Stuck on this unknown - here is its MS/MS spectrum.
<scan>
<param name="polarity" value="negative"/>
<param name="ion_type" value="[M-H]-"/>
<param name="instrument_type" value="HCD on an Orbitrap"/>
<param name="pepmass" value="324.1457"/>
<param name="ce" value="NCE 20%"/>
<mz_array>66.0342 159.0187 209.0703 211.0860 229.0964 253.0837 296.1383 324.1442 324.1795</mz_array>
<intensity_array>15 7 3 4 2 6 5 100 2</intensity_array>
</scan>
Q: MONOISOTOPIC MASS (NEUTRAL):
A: 325.1539
Q: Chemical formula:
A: C17H19N5O2
Q: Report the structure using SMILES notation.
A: c1cccn1CCC(=O)Nc1ccc2nnn(C(C)C)c(=O)c2c1
